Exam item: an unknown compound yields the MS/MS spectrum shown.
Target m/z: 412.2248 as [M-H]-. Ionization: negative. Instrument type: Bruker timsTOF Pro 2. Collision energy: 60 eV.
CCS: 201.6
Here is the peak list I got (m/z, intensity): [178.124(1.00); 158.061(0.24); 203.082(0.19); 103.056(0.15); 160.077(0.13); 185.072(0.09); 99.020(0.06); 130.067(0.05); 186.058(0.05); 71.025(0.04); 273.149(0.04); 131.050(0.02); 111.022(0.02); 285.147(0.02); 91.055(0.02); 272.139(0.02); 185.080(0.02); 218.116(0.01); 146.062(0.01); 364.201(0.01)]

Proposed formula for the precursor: C23H30N3O4-. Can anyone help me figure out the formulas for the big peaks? 203.082 C11H11N2O2-; 178.124 C11H16NO-; 158.061 C10H8NO-. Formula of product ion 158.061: C10H8NO-. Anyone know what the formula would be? C23H31N3O4. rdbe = 10. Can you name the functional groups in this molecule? amide; alcohol; benzene ring. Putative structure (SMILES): O=C(NC(Cc1ccccc1)C(=O)NC(CO)C(N)=O)C12CC3CC(CC(C3)C1)C2. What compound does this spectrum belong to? 2-[(adamantan-1-yl)formamido]-N-[(1S)-1-carbamoyl-2-hydroxyethyl]-3-phenylpropanamide.
